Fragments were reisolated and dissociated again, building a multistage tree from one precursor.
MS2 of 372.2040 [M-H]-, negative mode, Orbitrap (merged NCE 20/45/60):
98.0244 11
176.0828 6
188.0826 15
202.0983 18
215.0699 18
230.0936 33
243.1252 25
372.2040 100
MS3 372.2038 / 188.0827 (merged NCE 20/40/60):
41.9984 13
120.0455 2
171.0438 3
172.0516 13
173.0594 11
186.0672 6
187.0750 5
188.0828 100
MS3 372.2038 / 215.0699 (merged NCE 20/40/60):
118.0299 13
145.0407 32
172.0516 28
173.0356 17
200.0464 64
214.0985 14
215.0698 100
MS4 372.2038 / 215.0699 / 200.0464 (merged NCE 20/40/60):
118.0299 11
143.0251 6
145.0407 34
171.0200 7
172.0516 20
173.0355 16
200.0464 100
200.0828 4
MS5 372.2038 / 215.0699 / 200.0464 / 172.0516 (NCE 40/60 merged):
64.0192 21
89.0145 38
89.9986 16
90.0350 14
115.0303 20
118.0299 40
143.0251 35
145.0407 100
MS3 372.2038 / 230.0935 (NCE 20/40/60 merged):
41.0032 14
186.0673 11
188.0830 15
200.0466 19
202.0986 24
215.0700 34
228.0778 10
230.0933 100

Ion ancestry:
C19H26N5O3-, minus C9H16N2O2 gives C10H10N3O-
C19H26N5O3-, minus C8H17N2O gives C11H9N3O2-, minus CH3 gives C10H6N3O2-, minus CO gives C9H6N3O-
C19H26N5O3-, minus C7H14N2O gives C12H12N3O2-
Best-fit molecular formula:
C19H27N5O3
Can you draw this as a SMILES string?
Cc1nn(C)c2[nH]c(=O)c(CCC(=O)NCC(=O)N3CCCCC3)c(C)c12
